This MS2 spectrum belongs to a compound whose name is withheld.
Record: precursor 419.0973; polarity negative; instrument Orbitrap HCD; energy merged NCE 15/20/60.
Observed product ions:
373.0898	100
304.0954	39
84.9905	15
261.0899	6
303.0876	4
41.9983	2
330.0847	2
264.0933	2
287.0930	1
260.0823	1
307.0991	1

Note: [M+HCOO]- assumed; M = 419.0973 - 44.9982 = 374.0991 Da.
Mass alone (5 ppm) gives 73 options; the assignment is C18H13F3N4O2, error +0.1 ppm, RDBE 13.
Candidate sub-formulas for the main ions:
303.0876 C17H11N4O2-, loss of C2H3F3O2
84.9905 CF3O-, loss of C18H14N4O3
Cleaved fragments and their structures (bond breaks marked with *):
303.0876 *Oc1ccc(Nc2cc(-c3cccc(C(N)=O)c3)ncn2)cc1
84.9905 *OC(F)(F)F
It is GNF-2, C18H13F3N4O2; SMILES string NC(=O)c1cccc(-c2cc(Nc3ccc(OC(F)(F)F)cc3)ncn2)c1.
